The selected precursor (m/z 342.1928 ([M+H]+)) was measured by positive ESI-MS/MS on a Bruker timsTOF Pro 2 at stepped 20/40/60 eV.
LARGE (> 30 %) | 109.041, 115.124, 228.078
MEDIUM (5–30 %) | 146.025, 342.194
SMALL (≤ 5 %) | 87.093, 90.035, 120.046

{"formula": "C18H23N5O2", "groups": "amide, tertiary amine, benzene ring, pyrazole", "name": "3-methyl-N-[2-(4-methyl-1,4-diazepane-1-carbonyl)phenyl]-1H-pyrazole-5-carboxamide", "smiles": "[nH]1nc(C)cc1C(=O)Nc1ccccc1C(=O)N1CCCN(C)CC1"}
